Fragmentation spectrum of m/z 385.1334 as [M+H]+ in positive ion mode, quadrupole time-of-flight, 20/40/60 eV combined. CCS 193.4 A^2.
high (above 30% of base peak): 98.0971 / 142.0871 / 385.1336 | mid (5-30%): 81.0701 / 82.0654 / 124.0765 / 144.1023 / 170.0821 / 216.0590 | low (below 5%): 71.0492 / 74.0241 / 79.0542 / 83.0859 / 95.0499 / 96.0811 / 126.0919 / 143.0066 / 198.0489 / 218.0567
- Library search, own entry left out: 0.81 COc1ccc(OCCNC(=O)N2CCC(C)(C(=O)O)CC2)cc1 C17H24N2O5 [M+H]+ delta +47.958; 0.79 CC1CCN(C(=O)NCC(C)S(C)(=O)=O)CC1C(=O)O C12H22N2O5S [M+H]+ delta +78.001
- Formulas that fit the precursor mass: C18H22ClFN2O4 (+2.4 ppm), C16H24ClF3N2OS (+2.9 ppm), C14H27Cl2N4O2P (+3.3 ppm), C11H21FN6O6S (+8.8 ppm); 134 CHNOPSFCl formulas within 10 ppm
- Write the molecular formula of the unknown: C18H22ClFN2O4
- Assign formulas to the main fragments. 142.0871 C7H12NO2+, 98.0971 C6H12N+, 82.0654 C5H8N+
- Compound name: rac-1-{[(2R,3S)-2-(4-chloro-3-fluorophenyl)oxolan-3-yl]carbamoyl}-4-methylpiperidine-4-carboxylic acid
- Putative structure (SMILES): CC1(C(=O)O)CCN(C(=O)NC2CCOC2c2ccc(Cl)c(F)c2)CC1
